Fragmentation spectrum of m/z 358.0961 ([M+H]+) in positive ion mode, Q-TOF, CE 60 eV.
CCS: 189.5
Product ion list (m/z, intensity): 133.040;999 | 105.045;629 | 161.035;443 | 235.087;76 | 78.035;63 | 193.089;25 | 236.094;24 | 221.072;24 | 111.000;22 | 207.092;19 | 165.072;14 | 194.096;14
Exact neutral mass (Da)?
357.0880
Report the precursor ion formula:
C18H17ClN3O3+
Q: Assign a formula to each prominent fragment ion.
161.035 C8H5N2O2+, 133.040 C7H5N2O+, 105.045 C6H5N2+, 78.035 C5H4N+
Assignment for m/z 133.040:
C7H5N2O+
Anyone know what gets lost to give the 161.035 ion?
C10H12ClNO
Determine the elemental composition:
C18H16ClN3O3
Count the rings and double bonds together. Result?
12
What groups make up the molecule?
amide; benzene ring; morpholine; imidazole; aryl chloride
2D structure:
O=C(c1ccc2[nH]c(=O)[nH]c2c1)N1CCOC(c2ccc(Cl)cc2)C1
